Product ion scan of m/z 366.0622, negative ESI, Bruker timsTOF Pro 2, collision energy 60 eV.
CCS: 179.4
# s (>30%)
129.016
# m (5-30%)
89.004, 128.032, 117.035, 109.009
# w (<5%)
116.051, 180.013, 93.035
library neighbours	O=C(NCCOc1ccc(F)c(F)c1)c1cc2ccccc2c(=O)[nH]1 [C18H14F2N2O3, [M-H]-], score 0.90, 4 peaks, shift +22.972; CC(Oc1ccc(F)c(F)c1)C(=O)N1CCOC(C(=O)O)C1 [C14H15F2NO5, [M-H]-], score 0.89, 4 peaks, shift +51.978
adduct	[M-H]-
candidate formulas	C17H15F2NO4S (+1.3 ppm), C10H16ClFN7O3P (-8.2 ppm), C12H14ClN9OS (-9.7 ppm); 134 CHNOPSFCl formulas within 10 ppm
formula	C17H15F2NO4S
precursor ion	C17H14F2NO4S-
fragments	129.016 C6H3F2O-; 117.035 C8H5O-; 116.051 C8H6N-; 109.009 C6H2FO-; 89.004 C6HO-
smiles	CC(Oc1ccc(F)c(F)c1)C(=O)NC1CS(=O)(=O)c2ccccc21
